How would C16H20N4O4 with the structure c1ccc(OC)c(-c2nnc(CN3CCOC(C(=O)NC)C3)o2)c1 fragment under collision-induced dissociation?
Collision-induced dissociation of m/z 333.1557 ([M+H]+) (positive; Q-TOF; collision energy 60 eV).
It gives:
70.0661   9 = C4H8N+
86.0609   92 = C4H8NO+
96.0451   31 = C5H6NO+
98.0607   100 = C5H8NO+
100.0761   21 = C5H10NO+
114.0556   76 = C5H8NO2+
126.0555   8 = C6H8NO2+
157.0979   71 = C7H13N2O2+
